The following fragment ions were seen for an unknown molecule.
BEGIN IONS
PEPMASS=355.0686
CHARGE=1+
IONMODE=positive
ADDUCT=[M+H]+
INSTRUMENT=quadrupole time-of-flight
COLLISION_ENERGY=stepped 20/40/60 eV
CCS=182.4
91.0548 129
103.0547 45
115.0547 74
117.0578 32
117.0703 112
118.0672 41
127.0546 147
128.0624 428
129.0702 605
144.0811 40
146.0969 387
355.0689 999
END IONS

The [M+H]+ assignment implies a neutral mass of 355.0686 - 1.0073 = 354.0613 Da.
145 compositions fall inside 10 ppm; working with C16H16ClFN2O2S (+2.3 ppm; RDBE 9).
What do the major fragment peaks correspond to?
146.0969 C10H12N+, loss of C6H5ClFNO2S
144.0811 C10H10N+, loss of C6H7ClFNO2S
129.0702 C10H9+, loss of C6H8ClFN2O2S
128.0624 C10H8+, loss of C6H9ClFN2O2S
127.0546 C10H7+, loss of C6H10ClFN2O2S
117.0703 C9H9+, loss of C7H8ClFN2O2S
115.0547 C9H7+, loss of C7H10ClFN2O2S
103.0547 C8H7+, loss of C8H10ClFN2O2S
91.0548 C7H7+, loss of C9H10ClFN2O2S; benzyl/tropylium
Fragment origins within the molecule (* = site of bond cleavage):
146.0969 *C1CNCC1c1ccccc1
144.0811 *C1CNCC1c1ccccc1
103.0547 *CC(*)c1ccccc1
91.0548 *C(*)c1ccccc1
Record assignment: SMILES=O=S(=O)(NC1CNCC1c1ccccc1)c1cc(F)cc(Cl)c1; formula=C16H16ClFN2O2S
FYI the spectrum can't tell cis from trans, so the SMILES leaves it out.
